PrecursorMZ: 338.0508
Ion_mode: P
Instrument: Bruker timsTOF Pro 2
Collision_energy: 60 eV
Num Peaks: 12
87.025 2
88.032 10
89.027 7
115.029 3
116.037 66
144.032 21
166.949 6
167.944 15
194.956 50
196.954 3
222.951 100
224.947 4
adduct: [M+H]+
formula: C14H16BrN3O2
smiles: O=C(c1cnn2cccc(Br)c12)N1CCCC(O)CC1
